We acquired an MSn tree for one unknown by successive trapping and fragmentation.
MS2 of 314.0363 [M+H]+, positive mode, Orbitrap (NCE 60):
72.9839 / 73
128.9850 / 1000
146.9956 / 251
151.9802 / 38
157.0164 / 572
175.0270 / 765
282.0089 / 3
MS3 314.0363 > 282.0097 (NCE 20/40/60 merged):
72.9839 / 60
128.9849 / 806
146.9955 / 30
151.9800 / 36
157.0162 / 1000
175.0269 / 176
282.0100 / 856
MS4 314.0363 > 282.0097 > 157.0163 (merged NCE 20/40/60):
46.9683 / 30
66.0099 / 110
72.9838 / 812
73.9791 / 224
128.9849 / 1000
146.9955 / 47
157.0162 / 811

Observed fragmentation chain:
C12H13ClN3O3S+ -(CH4O)-> C11H9ClN3O2S+ -(C5H3NOS)-> C6H6ClN2O+
- Elemental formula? C12H12ClN3O3S
- Annotated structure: CCn1cc(Cl)c(C(=O)Nc2ccsc2C(=O)OC)n1
